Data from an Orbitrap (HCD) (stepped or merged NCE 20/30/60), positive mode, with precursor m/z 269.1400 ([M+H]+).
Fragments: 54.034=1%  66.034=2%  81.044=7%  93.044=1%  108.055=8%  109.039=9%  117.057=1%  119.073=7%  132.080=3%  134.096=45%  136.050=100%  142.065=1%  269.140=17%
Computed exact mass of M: 268.1324
Neutral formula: C15H16N4O
Any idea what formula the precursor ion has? C15H17N4O+
Functional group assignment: urea, benzene ring, pyrimidine
SMILES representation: Cc1ccc2c(c1)CCN2C(=O)Nc1cnc(C)nc1
